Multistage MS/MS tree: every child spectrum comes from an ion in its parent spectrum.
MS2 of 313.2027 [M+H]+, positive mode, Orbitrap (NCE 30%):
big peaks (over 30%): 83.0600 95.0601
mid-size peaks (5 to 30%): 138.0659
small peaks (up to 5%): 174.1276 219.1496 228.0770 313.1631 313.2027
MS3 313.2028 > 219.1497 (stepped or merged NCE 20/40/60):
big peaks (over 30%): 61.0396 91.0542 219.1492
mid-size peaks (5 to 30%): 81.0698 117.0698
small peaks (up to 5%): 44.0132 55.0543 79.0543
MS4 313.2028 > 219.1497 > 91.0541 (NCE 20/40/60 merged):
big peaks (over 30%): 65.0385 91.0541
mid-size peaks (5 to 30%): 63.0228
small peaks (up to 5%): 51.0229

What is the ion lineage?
C18H25N4O+ -(C5H6N2)-> C13H19N2O+ -(C6H12N2O)-> C7H7+
Q: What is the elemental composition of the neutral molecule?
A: C18H24N4O
Q: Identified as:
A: 3-[(3-methyl-1H-pyrazol-4-yl)methyl]-1-(4-phenylcyclohexyl)urea
Q: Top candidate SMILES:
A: Cc1[nH]ncc1CNC(=O)NC1CCC(c2ccccc2)CC1
